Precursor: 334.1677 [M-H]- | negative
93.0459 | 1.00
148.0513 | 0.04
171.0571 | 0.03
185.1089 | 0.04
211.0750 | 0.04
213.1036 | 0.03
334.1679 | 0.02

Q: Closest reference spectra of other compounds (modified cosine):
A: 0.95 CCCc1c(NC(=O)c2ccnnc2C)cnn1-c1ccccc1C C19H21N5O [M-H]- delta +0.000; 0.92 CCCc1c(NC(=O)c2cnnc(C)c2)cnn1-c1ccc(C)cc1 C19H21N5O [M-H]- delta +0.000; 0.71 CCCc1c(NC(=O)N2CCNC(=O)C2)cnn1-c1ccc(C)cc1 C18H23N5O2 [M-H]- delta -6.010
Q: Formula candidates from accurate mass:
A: C19H21N5O (+1.1 ppm), C16H22FN5O2 (-2.3 ppm), C15H27ClFN3O2 (-7.8 ppm), C17H31Cl2NO (-9.8 ppm); 29 CHNOPSFCl formulas within 10 ppm
Q: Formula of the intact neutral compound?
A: C19H21N5O
Q: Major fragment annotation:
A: 211.0750 C12H9N3O-; 148.0513 C7H6N3O-; 93.0459 C5H5N2-
Q: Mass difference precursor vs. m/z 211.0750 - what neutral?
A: C7H11N2
Q: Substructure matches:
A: amide, benzene ring, pyrazole
Q: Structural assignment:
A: CCCc1c(NC(=O)c2ccnnc2C)cnn1-c1ccc(C)cc1
Q: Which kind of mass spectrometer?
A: Bruker timsTOF Pro 2
Q: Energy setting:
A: 40 eV
Q: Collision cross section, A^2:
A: 189.2
